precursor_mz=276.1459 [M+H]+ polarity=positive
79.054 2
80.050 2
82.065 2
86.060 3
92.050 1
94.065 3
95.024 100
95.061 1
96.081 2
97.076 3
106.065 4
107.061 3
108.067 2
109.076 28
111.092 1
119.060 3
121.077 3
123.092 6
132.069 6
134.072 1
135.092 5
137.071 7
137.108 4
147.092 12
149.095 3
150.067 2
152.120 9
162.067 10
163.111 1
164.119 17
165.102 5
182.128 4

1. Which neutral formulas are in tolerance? C13H17N5O2 (+1.4 ppm), C8H20F3N5S (-1.9 ppm), C10H18FN5O3 (-2.7 ppm), C8H17F4N5O (+6.2 ppm), C7H19F2N5O4 (-6.9 ppm); 11 CHNOPSFCl formulas within 10 ppm
2. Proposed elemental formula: C13H17N5O2
3. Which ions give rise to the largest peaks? 164.119 C9H14N3+; 109.076 C6H9N2+; 95.024 C4H3N2O+
4. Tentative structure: Cc1nn(C)cc1C1OCCC1NC(=O)c1cc[nH]n1
5. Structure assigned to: N-[(2R,3S)-2-(1,3-dimethyl-1H-pyrazol-4-yl)oxolan-3-yl]-1H-pyrazole-3-carboxamide
6. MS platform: Bruker timsTOF Pro 2
7. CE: 40 eV
8. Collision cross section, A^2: 164.6
